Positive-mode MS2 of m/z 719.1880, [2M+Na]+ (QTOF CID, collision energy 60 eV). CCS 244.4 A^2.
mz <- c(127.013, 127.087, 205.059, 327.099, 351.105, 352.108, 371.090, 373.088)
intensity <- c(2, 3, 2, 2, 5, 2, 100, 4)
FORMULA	C16H17ClN4O3
GROUPS	lactam, benzene ring, piperazine, aryl chloride
SMILES	CCN1CCN(Cc2nc(Cc3ccccc3Cl)no2)C(=O)C1=O
NAME	1-({3-[(2-chlorophenyl)methyl]-1,2,4-oxadiazol-5-yl}methyl)-4-ethylpiperazine-2,3-dione
